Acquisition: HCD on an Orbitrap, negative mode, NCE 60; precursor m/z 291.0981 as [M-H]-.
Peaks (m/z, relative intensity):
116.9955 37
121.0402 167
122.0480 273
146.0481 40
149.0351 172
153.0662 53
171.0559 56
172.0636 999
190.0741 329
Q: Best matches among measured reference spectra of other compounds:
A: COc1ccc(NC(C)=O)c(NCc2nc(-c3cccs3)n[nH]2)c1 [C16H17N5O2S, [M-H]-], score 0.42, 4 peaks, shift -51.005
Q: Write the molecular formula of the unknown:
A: C14H16N2O5
Q: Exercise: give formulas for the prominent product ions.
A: 190.0741 C10H10N2O2-; 172.0636 C10H8N2O-; 171.0559 C10H7N2O-; 146.0481 C8H6N2O-
Q: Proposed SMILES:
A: COc1ccc(NC(C)=O)c(NC(=O)C2CC2C(=O)O)c1
